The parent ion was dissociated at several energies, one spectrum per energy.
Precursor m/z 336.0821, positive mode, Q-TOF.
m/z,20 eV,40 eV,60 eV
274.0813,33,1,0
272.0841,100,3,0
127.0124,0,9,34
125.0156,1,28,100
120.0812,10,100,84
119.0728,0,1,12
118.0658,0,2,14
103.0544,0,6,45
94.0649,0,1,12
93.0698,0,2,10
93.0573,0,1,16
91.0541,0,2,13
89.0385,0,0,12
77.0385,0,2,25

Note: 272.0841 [C16H15ClNO+] is the top peak at low CE, replaced by 125.0156 [C7H6Cl+] once the energy is high.
1. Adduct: [M+H]+
2. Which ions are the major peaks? 272.0841 C16H15ClNO+, 125.0156 C7H6Cl+, 120.0812 C8H10N+, 119.0728 C8H9N+, 118.0658 C8H8N+, 103.0544 C8H7+, 93.0698 C7H9+, 91.0541 C7H7+
3. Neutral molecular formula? C17H18ClNO2S
4. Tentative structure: Cc1c(CS(C)=O)cccc1NC(=O)Cc1cccc(Cl)c1
